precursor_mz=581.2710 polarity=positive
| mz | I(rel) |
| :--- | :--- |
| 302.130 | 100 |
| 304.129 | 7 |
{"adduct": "[2M+Na]+", "formula": "C14H21N3OS", "fragments": "302.130 C14H21N3NaOS+", "instrument": "Bruker timsTOF Pro 2", "collision_energy": "20/40/60 eV combined", "ccs": "258.1"}
